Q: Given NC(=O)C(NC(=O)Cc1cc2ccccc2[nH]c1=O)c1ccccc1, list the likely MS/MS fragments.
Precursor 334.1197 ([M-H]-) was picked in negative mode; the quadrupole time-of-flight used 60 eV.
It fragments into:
> 30 %	158.062 130.067
5–30 %	157.054 184.041 156.045 129.059
≤ 5 %	154.054 182.048
CCS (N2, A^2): 181.2
